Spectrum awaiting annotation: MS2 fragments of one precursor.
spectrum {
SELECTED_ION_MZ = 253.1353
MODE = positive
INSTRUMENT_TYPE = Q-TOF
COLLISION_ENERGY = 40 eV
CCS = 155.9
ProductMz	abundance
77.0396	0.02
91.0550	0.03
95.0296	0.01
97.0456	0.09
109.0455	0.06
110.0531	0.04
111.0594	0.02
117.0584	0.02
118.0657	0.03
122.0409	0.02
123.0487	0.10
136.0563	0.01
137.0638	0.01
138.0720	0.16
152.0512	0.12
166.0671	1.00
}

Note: [M+H]+ assumed; M = 253.1353 - 1.0073 = 252.1280 Da.
12 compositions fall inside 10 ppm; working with C13H17FN2O2 (+2.4 ppm; RDBE 6).
Diagnostic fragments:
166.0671 C9H9FNO+, loss of C4H9NO
152.0512 C8H7FNO+, loss of C5H11NO
138.0720 C8H9FN+, loss of C5H9NO2
123.0487 C7H6FN+, loss of C6H12NO2
97.0456 C6H6F+, loss of C7H12N2O2
Structural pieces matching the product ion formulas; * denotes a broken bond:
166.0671 *C(=O)c1ccc(N(C)C)cc1F
138.0720 *c1ccc(N(C)C)cc1F
97.0456 *c1ccc(*)c(F)c1
Answer: C13H17FN2O2, CN(C)c1ccc(C(=O)NC2CC(O)C2)c(F)c1
